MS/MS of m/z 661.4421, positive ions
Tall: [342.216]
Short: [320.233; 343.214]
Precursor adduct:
[2M+Na]+
Formula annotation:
C18H29N3O2
Fragment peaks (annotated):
342.216 C18H29N3NaO2+
Instrument:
Bruker timsTOF Pro 2
Energy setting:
40 eV
Collision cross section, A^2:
260.2
